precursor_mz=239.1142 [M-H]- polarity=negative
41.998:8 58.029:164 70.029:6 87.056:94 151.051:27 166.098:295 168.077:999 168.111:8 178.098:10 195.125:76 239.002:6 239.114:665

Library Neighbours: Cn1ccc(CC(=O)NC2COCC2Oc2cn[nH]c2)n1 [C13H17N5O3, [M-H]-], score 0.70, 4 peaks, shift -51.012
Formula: C10H16N4O3
Fragments: 195.125 C9H15N4O-, 168.077 C7H10N3O2-, 166.098 C8H12N3O-, 87.056 C3H7N2O-, 58.029 C2H4NO-
Neutral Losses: CO2 (carbon dioxide) to 195.125
Smiles: C(=O)(O)C(Cc1cncn1C)NC(=O)CCN
Name: Anserine
Instrument: Orbitrap ID-X
Collision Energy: 20% (normalized)
